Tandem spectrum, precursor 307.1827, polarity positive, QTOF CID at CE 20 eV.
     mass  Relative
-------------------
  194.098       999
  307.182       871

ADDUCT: [M+H]+
FORMULA: C17H23FN2O2
PRECURSOR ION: C17H24FN2O2+
FRAGMENTS: 194.098 C11H13FNO+
GROUPS: amide; tertiary amine; benzene ring; piperidine; pyrrolidine; aryl fluoride
SMILES: O=C(CN1CCC(Oc2cccc(F)c2)C1)N1CCCCC1
NAME: 2-[3-(3-fluorophenoxy)pyrrolidin-1-yl]-1-(piperidin-1-yl)ethan-1-one
